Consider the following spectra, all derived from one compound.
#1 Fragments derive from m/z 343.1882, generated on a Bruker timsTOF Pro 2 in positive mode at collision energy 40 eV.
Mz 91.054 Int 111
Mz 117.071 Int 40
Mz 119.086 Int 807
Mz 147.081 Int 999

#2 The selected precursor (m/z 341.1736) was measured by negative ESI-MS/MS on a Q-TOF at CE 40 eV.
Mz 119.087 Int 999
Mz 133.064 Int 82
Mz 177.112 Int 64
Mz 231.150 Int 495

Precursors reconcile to 342.1809 from 343.1882 as [M+H]+, 342.1809 from 341.1736 as [M-H]-.
1. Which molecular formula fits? C17H22N6O2
2. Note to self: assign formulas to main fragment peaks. from the [M-H]- precursor, 231.150 C14H19N2O-, 133.064 C9H9O-, 119.087 C9H11-
3. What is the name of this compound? 2-(1H-1,2,3,4-tetrazol-1-yl)-1-[4-(2,4,6-trimethylbenzoyl)piperazin-1-yl]ethan-1-one
4. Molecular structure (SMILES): Cc1cc(C)c(C(=O)N2CCN(C(=O)Cn3cnnn3)CC2)c(C)c1
